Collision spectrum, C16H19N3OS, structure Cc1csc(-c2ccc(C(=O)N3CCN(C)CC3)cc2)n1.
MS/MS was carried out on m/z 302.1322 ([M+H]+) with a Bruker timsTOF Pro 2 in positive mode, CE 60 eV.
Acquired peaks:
w ≤ 5 %: m/z 89.039; 115.055; 133.011; 146.007; 172.022
m 5–30 %: m/z 103.055; 128.050; 130.066; 134.007; 140.050; 141.058; 159.014; 173.030; 202.033
s > 30 %: m/z 147.027; 174.038
CCS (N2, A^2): 181.3
